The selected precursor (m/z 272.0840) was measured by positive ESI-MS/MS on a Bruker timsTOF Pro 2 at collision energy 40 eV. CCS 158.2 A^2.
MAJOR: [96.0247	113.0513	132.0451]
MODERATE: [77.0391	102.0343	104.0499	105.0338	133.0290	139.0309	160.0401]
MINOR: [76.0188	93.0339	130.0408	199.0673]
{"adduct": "[M+H]+", "formula": "C14H10FN3O2", "smiles": "O=C(Cc1noc2ccccc12)Nc1ccc(F)cn1"}
